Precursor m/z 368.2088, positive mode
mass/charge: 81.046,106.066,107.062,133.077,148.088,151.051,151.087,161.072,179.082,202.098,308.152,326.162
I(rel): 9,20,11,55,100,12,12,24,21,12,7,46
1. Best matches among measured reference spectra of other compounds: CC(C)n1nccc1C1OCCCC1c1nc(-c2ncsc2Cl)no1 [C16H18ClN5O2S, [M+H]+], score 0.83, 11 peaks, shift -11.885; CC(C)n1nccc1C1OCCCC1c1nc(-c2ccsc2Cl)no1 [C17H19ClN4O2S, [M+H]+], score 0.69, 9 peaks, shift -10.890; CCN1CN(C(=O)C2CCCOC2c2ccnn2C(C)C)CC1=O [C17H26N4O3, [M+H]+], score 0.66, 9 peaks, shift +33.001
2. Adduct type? [M+H]+
3. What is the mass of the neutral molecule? 367.2008
4. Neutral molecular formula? C20H25N5O2
5. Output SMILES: c1(C)nc(-c2noc(C3CCCOC3c3ccnn3C(C)C)n2)ccc1C
6. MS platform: Bruker timsTOF Pro 2
7. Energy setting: 40 eV
8. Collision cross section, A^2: 183.5
